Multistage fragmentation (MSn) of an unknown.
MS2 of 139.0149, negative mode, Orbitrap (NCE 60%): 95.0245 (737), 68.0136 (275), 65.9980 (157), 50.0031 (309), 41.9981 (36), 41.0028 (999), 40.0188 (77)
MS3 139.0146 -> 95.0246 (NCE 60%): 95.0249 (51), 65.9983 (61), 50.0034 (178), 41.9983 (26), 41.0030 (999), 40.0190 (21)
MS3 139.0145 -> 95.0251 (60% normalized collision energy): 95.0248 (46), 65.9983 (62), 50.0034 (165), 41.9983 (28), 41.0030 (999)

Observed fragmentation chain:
C5H3N2O3- -(CO2)-> C4H3N2O-
C5H3N2O3- -(CO2)-> C4H3N2O-
Which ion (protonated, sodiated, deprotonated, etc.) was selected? [M-H]-
Which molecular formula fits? C5H4N2O3
Identify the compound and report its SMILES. O=C(O)c1c[nH]ncc1=O
Compound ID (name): 5-hydroxypyridazine-4-carboxylic acid
